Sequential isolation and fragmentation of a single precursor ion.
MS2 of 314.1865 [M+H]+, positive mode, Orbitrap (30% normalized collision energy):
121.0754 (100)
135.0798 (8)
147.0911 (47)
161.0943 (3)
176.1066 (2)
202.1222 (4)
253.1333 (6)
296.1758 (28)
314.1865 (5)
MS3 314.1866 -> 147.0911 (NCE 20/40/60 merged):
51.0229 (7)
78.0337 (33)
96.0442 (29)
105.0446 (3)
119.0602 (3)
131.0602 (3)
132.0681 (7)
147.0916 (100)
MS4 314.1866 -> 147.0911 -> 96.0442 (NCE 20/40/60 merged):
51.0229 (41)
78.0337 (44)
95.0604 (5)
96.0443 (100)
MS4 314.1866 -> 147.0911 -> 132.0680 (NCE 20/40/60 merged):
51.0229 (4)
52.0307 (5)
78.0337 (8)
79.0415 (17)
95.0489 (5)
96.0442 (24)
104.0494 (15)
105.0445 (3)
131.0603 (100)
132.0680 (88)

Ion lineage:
C18H24N3O2+ -(C9H13NO2)-> C9H11N2+ -(CH3)-> C8H8N2+
Formula: C18H23N3O2
Smiles: COc1ccc(C(O)CN2CCN(c3ccccn3)CC2)cc1
Name: 1-(4-METHOXYPHENYL)-2-[4-(PYRIDIN-2-YL)PIPERAZIN-1-YL]ETHAN-1-OL
